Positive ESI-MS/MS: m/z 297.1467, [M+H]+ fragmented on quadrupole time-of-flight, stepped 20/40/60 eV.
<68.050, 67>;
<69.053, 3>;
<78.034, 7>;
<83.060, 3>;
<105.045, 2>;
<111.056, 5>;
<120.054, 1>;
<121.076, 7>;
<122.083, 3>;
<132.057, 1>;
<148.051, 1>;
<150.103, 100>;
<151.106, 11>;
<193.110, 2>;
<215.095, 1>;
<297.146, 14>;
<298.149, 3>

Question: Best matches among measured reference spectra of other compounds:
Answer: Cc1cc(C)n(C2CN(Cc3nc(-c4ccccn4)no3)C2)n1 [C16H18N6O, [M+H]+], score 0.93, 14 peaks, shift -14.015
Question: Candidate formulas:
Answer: C15H16N6O (+2.9 ppm), C11H24N2O5S (-3.9 ppm), C17H22F2S (-5.4 ppm), C12H26ClN2O2P (-8.8 ppm), C13H26Cl2N2O (-9.4 ppm); 31 CHNOPSFCl formulas within 10 ppm
Question: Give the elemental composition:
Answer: C15H16N6O
Question: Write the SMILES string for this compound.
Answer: Cc1cnn(C2CN(Cc3nc(-c4ccccn4)no3)C2)c1
